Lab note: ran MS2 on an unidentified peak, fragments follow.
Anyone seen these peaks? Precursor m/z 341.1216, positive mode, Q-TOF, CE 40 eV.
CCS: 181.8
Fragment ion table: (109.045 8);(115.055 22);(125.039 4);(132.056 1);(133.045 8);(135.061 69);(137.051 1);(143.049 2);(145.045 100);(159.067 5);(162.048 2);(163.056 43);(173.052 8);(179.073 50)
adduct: [M+H]+
formula: C18H14F2N4O
smiles: O=C(Nc1cccc(F)c1-c1nc[nH]n1)C1CC1c1ccc(F)cc1
